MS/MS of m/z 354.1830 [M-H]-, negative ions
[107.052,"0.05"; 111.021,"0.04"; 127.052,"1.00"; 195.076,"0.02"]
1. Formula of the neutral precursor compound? C20H25N3O3
2. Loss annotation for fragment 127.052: C15H17NO
3. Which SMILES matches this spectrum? CC1(C)NC(=O)N(CCCC(=O)N2CC=C(c3ccccc3)CC2)C1=O
4. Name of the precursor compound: 5,5-dimethyl-3-[4-oxo-4-(4-phenyl-1,2,3,6-tetrahydropyridin-1-yl)butyl]imidazolidine-2,4-dione
5. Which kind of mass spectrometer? Bruker timsTOF Pro 2
6. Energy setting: 40 eV
7. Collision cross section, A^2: 189.8
